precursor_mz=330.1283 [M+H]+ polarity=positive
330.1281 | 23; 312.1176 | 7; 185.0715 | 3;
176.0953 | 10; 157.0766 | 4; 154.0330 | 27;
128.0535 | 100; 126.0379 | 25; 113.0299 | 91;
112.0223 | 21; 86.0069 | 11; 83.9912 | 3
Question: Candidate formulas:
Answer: C8H21FN7O2PS (+3.4 ppm), C17H19N3O2S (+3.7 ppm), C9H23N5O4S2 (+5.7 ppm), C11H19ClF3N5O (-6.1 ppm), C9H18ClF2N7O2 (+9.6 ppm); 52 CHNOPSFCl formulas within 10 ppm
Question: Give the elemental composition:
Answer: C17H19N3O2S
Question: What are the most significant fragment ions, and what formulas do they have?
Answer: 154.0330 C7H8NOS+; 128.0535 C6H10NS+; 113.0299 C5H7NS+
Question: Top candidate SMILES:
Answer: CC(C)c1ncc(C(=O)Nc2ccc3c(c2)CCCC(=O)N3)s1
Question: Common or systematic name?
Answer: N-(2-oxo-2,3,4,5-tetrahydro-1H-1-benzazepin-7-yl)-2-(propan-2-yl)-1,3-thiazole-5-carboxamide
Question: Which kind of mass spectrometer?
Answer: Bruker timsTOF Pro 2
Question: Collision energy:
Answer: 40 eV
